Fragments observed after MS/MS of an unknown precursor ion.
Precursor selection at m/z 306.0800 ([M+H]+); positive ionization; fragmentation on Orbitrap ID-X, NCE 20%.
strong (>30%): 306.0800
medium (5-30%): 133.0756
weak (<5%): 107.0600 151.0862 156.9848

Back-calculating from [M+H]+, 306.0800 - 1.0073 yields a neutral mass of 305.0727 Da.
24 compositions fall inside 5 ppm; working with C15H13ClFN3O (-1.3 ppm; RDBE 10).
Annotated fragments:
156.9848 C7H3ClFO+, loss of C8H11N3
133.0756 C8H9N2+, loss of C7H5ClFNO
107.0600 C6H7N2+, loss of C9H7ClFNO
Fragment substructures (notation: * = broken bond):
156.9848 *C(=O)c1ccc(F)cc1Cl
133.0756 *C1CN(c2ccccn2)C1
The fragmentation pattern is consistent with O=C(NC1CN(c2ccccn2)C1)c1ccc(F)cc1Cl, formula C15H13ClFN3O.
